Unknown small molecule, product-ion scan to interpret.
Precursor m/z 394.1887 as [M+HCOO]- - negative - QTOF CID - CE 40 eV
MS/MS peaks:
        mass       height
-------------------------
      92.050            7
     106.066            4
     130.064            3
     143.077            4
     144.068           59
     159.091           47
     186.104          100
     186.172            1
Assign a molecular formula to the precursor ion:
C21H24N5O3-
m/z 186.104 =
C11H12N3-
What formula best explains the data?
C20H23N5O
Q: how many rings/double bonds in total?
12
Structure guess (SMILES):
Cc1cccc(-n2ncc(NC(=O)NC(C)Cc3cccnc3)c2C)c1
